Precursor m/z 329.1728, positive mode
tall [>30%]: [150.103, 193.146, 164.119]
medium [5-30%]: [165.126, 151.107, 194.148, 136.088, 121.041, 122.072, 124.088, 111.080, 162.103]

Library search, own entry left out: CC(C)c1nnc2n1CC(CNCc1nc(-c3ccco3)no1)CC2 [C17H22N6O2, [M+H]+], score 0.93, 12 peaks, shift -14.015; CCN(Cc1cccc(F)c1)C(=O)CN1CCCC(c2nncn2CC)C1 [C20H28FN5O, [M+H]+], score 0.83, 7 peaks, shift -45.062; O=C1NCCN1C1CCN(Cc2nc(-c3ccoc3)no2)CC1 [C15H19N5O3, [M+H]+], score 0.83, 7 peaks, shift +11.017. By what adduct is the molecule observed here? [M+H]+. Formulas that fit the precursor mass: C14H29ClO6 (+0.8 ppm), C13H21FN6O3 (-1.2 ppm), C21H25FS (-1.8 ppm), C16H20N6O2 (+2.3 ppm); 46 CHNOPSFCl formulas within 10 ppm. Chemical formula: C16H20N6O2. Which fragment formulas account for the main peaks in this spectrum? 193.146 C10H17N4+; 164.119 C9H14N3+; 150.103 C8H12N3+; 136.088 C7H10N3+; 121.041 C6H5N2O+. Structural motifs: secondary amine, furan. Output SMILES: CCc1nnc2n1CC(CNCc1nc(-c3ccco3)no1)CC2. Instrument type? Bruker timsTOF Pro 2. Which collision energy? 40 eV. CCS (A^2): 171.0.
